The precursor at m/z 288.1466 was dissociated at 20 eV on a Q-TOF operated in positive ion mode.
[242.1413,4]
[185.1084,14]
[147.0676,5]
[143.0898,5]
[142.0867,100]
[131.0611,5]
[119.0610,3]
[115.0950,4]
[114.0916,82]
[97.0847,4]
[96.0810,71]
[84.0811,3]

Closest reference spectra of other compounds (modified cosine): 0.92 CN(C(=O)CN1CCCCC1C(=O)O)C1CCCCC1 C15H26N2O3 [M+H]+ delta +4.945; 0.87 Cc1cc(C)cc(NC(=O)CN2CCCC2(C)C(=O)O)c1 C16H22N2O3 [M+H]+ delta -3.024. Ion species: [M+H]+. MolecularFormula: C14H17N5O2. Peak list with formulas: 242.1413 C13H16N5+, 147.0676 C7H7N4+, 142.0867 C7H12NO2+, 114.0916 C6H12NO+, 96.0810 C6H10N+. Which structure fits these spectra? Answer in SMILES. O=C(O)C1(NCc2nnnn2-c2ccccc2)CCCC1.
